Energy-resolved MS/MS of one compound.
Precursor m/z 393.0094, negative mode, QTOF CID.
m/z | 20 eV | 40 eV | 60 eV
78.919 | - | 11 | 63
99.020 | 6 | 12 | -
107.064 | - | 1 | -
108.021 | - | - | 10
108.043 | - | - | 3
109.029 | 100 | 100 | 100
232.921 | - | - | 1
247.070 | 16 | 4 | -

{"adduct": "[M-H]-", "formula": "C16H15BrN2O5", "smiles": "O=C(CNC(=O)c1ccc(Br)o1)NCC1COc2ccccc2O1", "name": "2-[(5-bromofuran-2-yl)formamido]-N-[(2,3-dihydro-1,4-benzodioxin-2-yl)methyl]acetamide"}
